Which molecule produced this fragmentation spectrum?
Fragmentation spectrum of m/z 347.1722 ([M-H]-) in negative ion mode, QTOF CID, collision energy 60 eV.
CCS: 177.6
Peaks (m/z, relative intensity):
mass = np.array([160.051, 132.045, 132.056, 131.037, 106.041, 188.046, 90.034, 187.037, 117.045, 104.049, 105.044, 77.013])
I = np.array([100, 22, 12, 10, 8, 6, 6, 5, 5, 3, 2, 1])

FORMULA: C17H24N4O4
SMILES: COCC1CN(C(=O)Cc2c(C)[nH]c3ccnn3c2=O)CC(C)(C)O1
